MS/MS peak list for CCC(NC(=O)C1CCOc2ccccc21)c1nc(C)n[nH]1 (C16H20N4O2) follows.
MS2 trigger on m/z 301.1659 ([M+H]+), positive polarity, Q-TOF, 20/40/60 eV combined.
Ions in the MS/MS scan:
+++ (above 30% of base peak): 105.0702 124.0874 133.0652 301.1666
++ (5-30%): 77.0390 79.0544 96.0559 103.0544 141.1141
Collision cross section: 172.2
